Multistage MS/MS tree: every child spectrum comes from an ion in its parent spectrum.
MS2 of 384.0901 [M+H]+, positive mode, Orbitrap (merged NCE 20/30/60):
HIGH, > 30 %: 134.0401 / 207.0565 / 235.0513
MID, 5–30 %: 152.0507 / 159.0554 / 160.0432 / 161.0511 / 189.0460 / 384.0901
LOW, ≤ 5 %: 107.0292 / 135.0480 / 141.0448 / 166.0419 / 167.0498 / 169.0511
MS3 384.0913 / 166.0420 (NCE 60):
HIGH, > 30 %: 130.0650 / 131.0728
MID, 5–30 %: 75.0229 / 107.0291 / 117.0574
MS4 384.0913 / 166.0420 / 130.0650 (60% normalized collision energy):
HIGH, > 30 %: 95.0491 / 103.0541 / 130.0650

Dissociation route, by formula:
C20H16ClFN3O2+, minus C11H7FN2O2 gives C9H9ClN+, minus ClH gives C9H8N+
Empirical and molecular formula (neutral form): C20H15ClFN3O2
Deduced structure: O=C(c1nn(-c2ccc(F)cc2)ccc1=O)N1CCCc2cc(Cl)ccc21
